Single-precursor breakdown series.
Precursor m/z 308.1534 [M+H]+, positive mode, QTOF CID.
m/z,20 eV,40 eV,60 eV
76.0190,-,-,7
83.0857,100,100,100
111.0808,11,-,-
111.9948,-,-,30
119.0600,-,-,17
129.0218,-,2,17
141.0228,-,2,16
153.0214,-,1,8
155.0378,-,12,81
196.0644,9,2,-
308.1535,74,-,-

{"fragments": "155.0378 C7H8ClN2+; 141.0228 C6H6ClN2+; 129.0218 C5H6ClN2+; 119.0600 C7H7N2+; 111.9948 C5H3ClN+; 111.0808 C7H11O+; 83.0857 C6H11+", "formula": "C16H22ClN3O", "smiles": "CCC1(C(=O)N2CCN(c3ccc(Cl)cn3)CC2)CCC1"}
